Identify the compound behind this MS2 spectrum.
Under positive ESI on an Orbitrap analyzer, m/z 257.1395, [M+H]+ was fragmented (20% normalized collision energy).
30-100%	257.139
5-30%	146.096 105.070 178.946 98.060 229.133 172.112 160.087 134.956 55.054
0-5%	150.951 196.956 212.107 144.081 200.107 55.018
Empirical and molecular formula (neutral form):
C14H16N4O
Putative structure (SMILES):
Cc1ccc(-c2cn(CC3CNC(=O)C3)nn2)cc1
